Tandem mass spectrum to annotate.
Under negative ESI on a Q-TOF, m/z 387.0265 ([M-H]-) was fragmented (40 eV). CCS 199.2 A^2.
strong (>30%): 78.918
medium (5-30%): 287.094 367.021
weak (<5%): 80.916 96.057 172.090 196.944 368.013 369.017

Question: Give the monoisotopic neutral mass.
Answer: 388.0335
Question: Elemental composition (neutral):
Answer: C17H14BrFN4O
Question: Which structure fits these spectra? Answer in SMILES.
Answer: Cc1nc(C)n(-c2ccc(C(=O)Nc3ccc(Br)cc3F)cc2)n1
